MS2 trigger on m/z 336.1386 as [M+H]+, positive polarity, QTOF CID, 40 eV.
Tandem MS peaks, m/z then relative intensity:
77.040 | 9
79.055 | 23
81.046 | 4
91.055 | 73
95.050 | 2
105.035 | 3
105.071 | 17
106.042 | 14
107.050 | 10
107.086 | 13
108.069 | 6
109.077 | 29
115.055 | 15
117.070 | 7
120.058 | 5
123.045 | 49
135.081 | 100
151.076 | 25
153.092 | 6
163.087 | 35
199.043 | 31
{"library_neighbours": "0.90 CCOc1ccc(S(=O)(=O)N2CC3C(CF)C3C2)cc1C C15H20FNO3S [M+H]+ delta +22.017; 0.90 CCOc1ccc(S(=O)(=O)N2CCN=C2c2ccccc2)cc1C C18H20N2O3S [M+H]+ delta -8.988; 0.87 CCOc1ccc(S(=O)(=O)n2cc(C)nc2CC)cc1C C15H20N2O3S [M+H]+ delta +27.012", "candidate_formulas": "C16H21N3O3S (+2.9 ppm), C11H22ClN7OS (+5.4 ppm), C18H22ClNO3 (+7.5 ppm), C16H24ClF2NS (+8.1 ppm); 58 CHNOPSFCl formulas within 10 ppm", "formula": "C16H21N3O3S", "diagnostic_ions": "77.040 = phenyl", "groups": "sulfonamide; benzene ring; pyrazole", "smiles": "CCOc1ccc(S(=O)(=O)N2Cc3c[nH]nc3C(C)C2)cc1C", "name": "5-(4-ethoxy-3-methylbenzenesulfonyl)-7-methyl-2H,4H,5H,6H,7H-pyrazolo[4,3-c]pyridine"}
